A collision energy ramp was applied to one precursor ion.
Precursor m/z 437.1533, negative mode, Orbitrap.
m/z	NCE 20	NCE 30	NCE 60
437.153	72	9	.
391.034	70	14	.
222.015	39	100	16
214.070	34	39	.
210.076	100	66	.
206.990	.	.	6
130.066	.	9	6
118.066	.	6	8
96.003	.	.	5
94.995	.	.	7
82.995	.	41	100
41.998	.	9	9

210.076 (C10H12NO4-) is most intense at low collision energy but is overtaken by 82.995 (C4H3S-) at high collision energy.
Question: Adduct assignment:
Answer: [M-H]-
Question: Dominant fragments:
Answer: 214.070 C13H12NS-; 210.076 C10H12NO4-; 82.995 C4H3S-
Question: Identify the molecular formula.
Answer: C24H26N2O4S
Question: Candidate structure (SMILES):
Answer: COc1cc(C(=O)NCC(c2cccs2)N2CCc3ccccc32)cc(OC)c1OC
